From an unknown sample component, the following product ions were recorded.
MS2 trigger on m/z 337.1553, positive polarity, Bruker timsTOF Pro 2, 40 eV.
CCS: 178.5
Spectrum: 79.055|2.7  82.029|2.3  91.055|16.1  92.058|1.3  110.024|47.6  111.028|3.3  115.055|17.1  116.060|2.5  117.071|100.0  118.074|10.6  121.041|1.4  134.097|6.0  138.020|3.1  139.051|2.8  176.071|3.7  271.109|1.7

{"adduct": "[M+H]+", "formula": "C20H20N2O3", "groups": "amide, imide, benzene ring", "smiles": "O=C(CN1C(=O)C2C3C=CC(C3)C2C1=O)NCC1Cc2ccccc21"}
